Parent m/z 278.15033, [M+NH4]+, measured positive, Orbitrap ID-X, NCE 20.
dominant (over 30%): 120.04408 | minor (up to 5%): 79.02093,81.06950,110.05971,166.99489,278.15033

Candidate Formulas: C14H16N2O3 (+1.6 ppm), C11H17FN2O4 (-2.8 ppm), C12H21O4P (-4.8 ppm); 10 CHNOPSFCl formulas within 5 ppm
Formula: C14H16N2O3
Fragments: 120.04408 C7H6NO+
Groups: amide; lactam; benzene ring
Smiles: CN1Cc2c(NC(=O)C3(C)COC3)cccc2C1=O
